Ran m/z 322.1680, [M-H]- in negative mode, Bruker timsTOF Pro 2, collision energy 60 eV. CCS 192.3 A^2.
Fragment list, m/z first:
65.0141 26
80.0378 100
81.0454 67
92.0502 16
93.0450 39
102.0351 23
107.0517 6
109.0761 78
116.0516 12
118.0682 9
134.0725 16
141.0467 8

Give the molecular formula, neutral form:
C18H21N5O
Q: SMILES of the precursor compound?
CCCc1cc(C(=O)Nc2c(C)nn(-c3ccccc3)c2C)[nH]n1
